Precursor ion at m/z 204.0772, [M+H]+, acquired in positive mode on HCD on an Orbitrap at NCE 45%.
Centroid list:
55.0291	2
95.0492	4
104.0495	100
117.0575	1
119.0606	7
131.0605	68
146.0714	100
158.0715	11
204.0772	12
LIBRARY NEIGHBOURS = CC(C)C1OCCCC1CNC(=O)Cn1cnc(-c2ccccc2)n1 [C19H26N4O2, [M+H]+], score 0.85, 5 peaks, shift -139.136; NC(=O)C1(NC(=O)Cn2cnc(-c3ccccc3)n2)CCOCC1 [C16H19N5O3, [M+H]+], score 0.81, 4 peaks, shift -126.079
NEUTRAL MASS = 203.0695
FORMULA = C10H9N3O2
FRAGMENTS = 158.0715 C9H8N3+; 146.0714 C8H8N3+
RDBE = 8
SMILES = O=C(O)Cn1cnc(-c2ccccc2)n1
NAME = 2-(3-phenyl-1H-1,2,4-triazol-1-yl)acetic acid
